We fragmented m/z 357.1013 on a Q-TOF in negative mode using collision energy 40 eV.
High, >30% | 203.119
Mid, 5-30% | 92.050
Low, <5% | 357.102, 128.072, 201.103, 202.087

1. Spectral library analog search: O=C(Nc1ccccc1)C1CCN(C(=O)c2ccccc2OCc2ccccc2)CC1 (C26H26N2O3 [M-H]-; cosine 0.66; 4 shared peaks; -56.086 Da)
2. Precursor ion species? [M-H]-
3. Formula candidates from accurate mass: C19H19ClN2O3 (+0.4 ppm), C9H16F6N4O4 (+2.8 ppm), C19H22Cl2F2 (+5.3 ppm), C11H24Cl2N6OS (-6.6 ppm); 104 CHNOPSFCl formulas within 10 ppm
4. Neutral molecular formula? C19H19ClN2O3
5. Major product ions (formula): 203.119 C12H15N2O-, 92.050 C6H6N-
6. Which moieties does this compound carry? amide, phenol, benzene ring, piperidine, aryl chloride
7. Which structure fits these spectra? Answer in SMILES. O=C(Nc1ccccc1)C1CCN(C(=O)c2ccc(O)c(Cl)c2)CC1
